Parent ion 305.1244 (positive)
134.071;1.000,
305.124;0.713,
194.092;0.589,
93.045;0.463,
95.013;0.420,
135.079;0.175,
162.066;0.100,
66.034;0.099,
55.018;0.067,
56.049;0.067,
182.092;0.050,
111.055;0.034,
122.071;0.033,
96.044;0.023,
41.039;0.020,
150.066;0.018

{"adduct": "[M+H]+", "neutral_mass": "304.1172", "candidate_formulas": "C14H16N4O4 (-0.1 ppm), C13H24Cl2F2O (-0.3 ppm), C10H20F3N2O3P (+2.5 ppm), C16H23Cl2F (+3.4 ppm), C13H20O8 (+4.3 ppm); 21 CHNOPSFCl formulas within 5 ppm", "formula": "C14H16N4O4", "fragments": "194.092 C9H12N3O2+, 135.079 C7H9N3+, 134.071 C7H8N3+, 95.013 C5H3O2+, 93.045 C5H5N2+", "smiles": "N(Cc1nnc2n1CC(C(=O)OC)CC2)C(=O)c1ccco1", "instrument": "Orbitrap ID-X, MSn scans merged into one pseudo-MS2", "collision_energy": "NCE 20/40/45/60 merged"}
